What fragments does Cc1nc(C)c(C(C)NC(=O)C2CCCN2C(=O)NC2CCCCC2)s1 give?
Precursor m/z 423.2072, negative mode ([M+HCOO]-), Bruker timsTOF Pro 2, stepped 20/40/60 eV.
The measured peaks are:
70.997 10
112.022 12 C5H6NS-
113.073 17 C5H9N2O-
138.038 10 C7H8NS-
252.117 100 C12H18N3OS-
253.131 5
377.196 19
377.204 16 C19H29N4O2S-
CCS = 205.7
